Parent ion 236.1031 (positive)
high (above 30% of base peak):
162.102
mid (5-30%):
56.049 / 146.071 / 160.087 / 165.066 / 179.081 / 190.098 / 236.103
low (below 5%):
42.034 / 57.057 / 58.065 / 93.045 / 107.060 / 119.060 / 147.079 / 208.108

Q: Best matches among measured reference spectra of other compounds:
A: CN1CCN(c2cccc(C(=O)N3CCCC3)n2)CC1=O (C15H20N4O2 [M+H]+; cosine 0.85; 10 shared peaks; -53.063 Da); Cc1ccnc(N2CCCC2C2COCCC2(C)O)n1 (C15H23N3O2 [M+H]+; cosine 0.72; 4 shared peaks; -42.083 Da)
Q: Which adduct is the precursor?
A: [M+H]+
Q: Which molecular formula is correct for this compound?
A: C11H13N3O3
Q: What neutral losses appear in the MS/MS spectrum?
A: CH2O2 (formic acid (or H2O + CO)) to 190.098
Q: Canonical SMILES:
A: CN1CCN(c2cccc(C(=O)O)n2)CC1=O
Q: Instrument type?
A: Orbitrap ID-X, MSn scans merged into one pseudo-MS2
Q: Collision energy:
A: merged NCE 20/30/40/60
